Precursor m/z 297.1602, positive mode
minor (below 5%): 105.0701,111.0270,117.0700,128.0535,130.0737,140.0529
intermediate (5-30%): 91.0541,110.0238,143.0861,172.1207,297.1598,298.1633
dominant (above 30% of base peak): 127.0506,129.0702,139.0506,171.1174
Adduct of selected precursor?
[M+H]+
neutral_monoisotopic_mass:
296.1525
Candidate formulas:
C18H20N2O2 (+1.5 ppm), C12H22F2N2O4 (-6.2 ppm), C10H25ClN6S (-7.0 ppm); 25 CHNOPSFCl formulas within 10 ppm
Molecular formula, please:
C18H20N2O2
Structure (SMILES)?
O=C(Cc1ccon1)N1CC2CCCCC21c1ccccc1
Which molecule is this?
2-(1,2-oxazol-3-yl)-1-{6-phenyl-7-azabicyclo[4.2.0]octan-7-yl}ethan-1-one
MS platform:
Bruker timsTOF Pro 2
CE:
20 eV
CCS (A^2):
165.1
